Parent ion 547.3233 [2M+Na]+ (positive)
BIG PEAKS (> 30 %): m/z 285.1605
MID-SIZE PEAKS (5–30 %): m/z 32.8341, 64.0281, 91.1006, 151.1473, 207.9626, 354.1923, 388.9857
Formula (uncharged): C15H22N2O2
Translate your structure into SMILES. CCC1OCCCC1C(=O)Nc1ccc(C)nc1C
MS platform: Bruker timsTOF Pro 2
Which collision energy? 20 eV
Collision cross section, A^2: 228.9
